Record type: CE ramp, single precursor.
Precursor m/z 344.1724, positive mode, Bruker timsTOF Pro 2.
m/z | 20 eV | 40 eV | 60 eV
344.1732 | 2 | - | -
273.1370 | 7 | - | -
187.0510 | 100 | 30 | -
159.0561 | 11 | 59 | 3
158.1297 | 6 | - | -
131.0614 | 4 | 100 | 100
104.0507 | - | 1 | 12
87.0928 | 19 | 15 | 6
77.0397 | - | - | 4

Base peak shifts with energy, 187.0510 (C10H7N2O2+) first, then 131.0614 (C8H7N2+) at the top of the ramp.
1. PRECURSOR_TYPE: [M+H]+
2. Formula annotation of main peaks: 187.0510 C10H7N2O2+, 159.0561 C9H7N2O+, 131.0614 C8H7N2+, 87.0928 C4H11N2+
3. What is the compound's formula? C17H21N5O3
4. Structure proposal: CCNC(=O)N1CCN(C(=O)Cn2c(=O)cnc3ccccc32)CC1
